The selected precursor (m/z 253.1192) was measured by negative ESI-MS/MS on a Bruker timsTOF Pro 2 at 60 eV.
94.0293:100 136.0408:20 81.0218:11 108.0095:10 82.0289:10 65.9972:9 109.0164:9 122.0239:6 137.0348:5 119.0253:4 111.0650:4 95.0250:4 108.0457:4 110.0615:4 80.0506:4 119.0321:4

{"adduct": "[M-H]-", "neutral_mass": "254.1267", "candidate_formulas": "C10H20F2N2OS (+0.1 ppm), C12H18N2O4 (-0.7 ppm), C11H23ClO4 (-7.9 ppm), C8H14N8O2 (+9.9 ppm); 15 CHNOPSFCl formulas within 10 ppm", "formula": "C12H18N2O4", "fragments": "136.0408 C7H6NO2-; 108.0095 C5H2NO2-; 94.0293 C5H4NO-; 82.0289 C4H4NO-; 81.0218 C4H3NO-", "smiles": "CCCN(CC(=O)O)C(=O)c1c(CC)noc1C"}
